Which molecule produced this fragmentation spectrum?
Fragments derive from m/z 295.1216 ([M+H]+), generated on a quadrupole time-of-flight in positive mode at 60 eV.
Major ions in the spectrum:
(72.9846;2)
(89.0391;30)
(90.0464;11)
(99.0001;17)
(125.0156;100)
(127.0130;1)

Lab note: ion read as [M+H]+, so M = 295.1216 - 1.0073 = 294.1143 Da.
Elemental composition C15H19ClN2O2 (+2.8 ppm, RDBE 7), picked from 33 formulas within 10 ppm.
Product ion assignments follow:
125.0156 C7H6Cl+, loss of C8H14N2O2; chlorobenzyl
90.0464 C7H6+, loss of C8H14ClN2O2
89.0391 C7H5+, loss of C8H15ClN2O2
Annotated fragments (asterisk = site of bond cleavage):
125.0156 *Cc1ccc(Cl)cc1
90.0464 *Cc1ccc(*)cc1
89.0391 *Cc1ccc(*)cc1
Taken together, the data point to Cc1cc(C)n(CC(O)COCc2ccc(Cl)cc2)n1 (C15H19ClN2O2).
